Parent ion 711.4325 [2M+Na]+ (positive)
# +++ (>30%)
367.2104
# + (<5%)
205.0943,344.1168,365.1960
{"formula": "C19H28N4O2", "fragments": "367.2104 C19H28N4NaO2+", "instrument": "Bruker timsTOF Pro 2", "collision_energy": "40 eV", "ccs": "265.9"}
